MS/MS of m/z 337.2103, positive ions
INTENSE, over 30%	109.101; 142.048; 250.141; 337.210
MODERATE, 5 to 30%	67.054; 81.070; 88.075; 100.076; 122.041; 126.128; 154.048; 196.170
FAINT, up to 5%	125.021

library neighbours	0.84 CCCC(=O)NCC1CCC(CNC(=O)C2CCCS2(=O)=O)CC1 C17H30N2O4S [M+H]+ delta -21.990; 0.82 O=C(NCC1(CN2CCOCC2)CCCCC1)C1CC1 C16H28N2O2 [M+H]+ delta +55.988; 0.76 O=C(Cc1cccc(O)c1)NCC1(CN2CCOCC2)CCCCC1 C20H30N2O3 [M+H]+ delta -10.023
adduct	[M+H]+
formula	C16H27F3N2O2
fragments	250.141 C12H19F3NO+, 196.170 C12H22NO+, 142.048 C4H7F3NO+, 126.128 C8H16N+, 122.041 C4H6F2NO+, 109.101 C8H13+, 88.075 C4H10NO+, 67.054 C5H7+
diagnostic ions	100.076 = methylene-morpholinium
rdbe	3
groups	amide, tertiary amine, morpholine, trifluoromethyl
smiles	O=C(CCC(F)(F)F)NCC1(CN2CCOCC2)CCCCC1
instrument	Bruker timsTOF Pro 2
collision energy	40 eV
ccs	171.0
